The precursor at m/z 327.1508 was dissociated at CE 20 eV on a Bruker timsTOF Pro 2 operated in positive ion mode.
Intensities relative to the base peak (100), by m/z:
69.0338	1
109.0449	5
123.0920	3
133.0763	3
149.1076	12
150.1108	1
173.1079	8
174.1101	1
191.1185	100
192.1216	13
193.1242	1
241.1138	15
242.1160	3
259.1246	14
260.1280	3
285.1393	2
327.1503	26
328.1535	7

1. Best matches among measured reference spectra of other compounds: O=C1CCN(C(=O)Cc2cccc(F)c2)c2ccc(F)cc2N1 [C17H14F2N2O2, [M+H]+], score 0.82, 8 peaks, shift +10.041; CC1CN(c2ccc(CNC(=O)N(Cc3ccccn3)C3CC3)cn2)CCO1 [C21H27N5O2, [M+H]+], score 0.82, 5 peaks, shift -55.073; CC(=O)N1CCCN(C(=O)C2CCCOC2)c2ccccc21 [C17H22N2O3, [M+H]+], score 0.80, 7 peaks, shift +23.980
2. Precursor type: [M+H]+
3. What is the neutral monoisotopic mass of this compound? 326.1431
4. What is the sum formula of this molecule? C19H19FN2O2
5. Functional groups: amide; lactam; benzene ring; aryl fluoride
6. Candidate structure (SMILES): CC1CC(=O)N(C)c2ccccc2N1C(=O)Cc1ccccc1F
